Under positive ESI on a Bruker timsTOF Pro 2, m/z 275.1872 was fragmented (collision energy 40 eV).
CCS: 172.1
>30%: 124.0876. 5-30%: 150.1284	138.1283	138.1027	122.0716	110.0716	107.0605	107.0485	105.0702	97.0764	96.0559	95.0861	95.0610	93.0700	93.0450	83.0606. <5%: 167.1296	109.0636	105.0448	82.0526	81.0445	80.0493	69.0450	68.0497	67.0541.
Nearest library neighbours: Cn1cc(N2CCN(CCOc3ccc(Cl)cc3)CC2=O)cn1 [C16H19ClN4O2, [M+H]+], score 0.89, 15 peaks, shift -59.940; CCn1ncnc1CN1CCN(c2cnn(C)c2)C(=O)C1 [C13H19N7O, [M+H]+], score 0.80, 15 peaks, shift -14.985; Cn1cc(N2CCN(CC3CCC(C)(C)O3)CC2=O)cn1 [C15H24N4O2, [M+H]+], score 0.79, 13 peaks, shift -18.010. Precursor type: [M+H]+. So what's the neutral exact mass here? 274.1794. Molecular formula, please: C15H22N4O. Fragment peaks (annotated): 124.0876 C6H10N3+, 97.0764 C5H9N2+, 96.0559 C4H6N3+, 95.0610 C5H7N2+, 83.0606 C4H7N2+. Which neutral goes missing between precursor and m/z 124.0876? C9H13NO. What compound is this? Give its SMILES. Cn1cc(N2CCN(CC3CC=CCC3)CC2=O)cn1. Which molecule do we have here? 4-[(cyclohex-3-en-1-yl)methyl]-1-(1-methyl-1H-pyrazol-4-yl)piperazin-2-one.
